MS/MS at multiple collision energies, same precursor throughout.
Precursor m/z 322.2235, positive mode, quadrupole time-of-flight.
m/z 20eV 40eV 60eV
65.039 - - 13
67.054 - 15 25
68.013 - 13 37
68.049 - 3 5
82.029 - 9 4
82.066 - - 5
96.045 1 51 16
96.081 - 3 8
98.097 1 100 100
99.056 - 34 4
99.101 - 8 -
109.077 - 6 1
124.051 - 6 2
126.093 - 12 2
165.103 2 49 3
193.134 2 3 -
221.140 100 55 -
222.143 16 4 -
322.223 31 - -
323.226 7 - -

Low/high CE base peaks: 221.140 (C11H17N4O+) / 98.097 (C6H12N+).
ADDUCT: [M+H]+
FRAGMENTS: 221.140 C11H17N4O+, 165.103 C9H13N2O+, 126.093 C7H12NO+, 98.097 C6H12N+, 96.045 C5H6NO+, 68.013 C3H2NO+, 67.054 C5H7+, 65.039 C5H5+
FORMULA: C16H27N5O2
SMILES: C(=O)(c1cnnn1CC)N(C)C1CCCC1N1CCC(OC)C1
NAME: 1-ethyl-N-[(1R,2S)-2-(3-methoxypyrrolidin-1-yl)cyclopentyl]-N-methyl-1H-1,2,3-triazole-5-carboxamide
